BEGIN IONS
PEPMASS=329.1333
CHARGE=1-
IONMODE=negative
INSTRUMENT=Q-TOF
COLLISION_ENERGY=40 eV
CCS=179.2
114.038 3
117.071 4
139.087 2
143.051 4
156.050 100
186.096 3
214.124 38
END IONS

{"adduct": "[M-H]-", "neutral_mass": "330.1402", "formula": "C18H22N2O2S", "fragments": "156.050 C7H10NOS-, 143.051 C10H7O-, 117.071 C9H9-, 114.038 C5H8NS-", "smiles": "O=C(NCC1CC1)C1CSCN1C(=O)C1CC1c1ccccc1"}
